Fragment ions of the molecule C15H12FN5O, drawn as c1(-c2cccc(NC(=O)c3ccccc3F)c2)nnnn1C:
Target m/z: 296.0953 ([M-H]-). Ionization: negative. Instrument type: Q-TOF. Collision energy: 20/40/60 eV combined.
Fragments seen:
| peak_mz | abundance |
| ---: | ---: |
| 75.024 | 194 |
| 95.031 | 414 |
| 143.025 | 135 |
| 158.036 | 148 |
| 172.051 | 80 |
| 239.064 | 202 |
| 268.091 | 106 |
| 296.096 | 999 |
